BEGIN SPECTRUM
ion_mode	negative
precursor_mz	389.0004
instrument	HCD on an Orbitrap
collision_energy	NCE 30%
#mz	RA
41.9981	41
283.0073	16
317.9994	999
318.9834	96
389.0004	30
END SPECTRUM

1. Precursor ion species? [M-H]-
2. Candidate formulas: C17H9Cl2FN4O2 (-2.5 ppm), C15H8Cl2F4N4 (+3.7 ppm), C15H10N4O5S2 (-4.1 ppm); 127 CHNOPSFCl formulas within 5 ppm
3. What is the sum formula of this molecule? C17H9Cl2FN4O2
4. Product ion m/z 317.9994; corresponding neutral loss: C2HNO2
5. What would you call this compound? Letrazuril
6. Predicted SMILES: N#CC(c1ccc(F)cc1)c1c(Cl)cc(-n2ncc(=O)[nH]c2=O)cc1Cl
